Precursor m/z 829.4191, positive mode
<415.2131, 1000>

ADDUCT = [2M+H]+
FORMULA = C25H26N4O2
FRAGMENTS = 415.2131 C25H27N4O2+
INSTRUMENT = Bruker timsTOF Pro 2
COLLISION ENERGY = 20 eV
CCS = 288.4
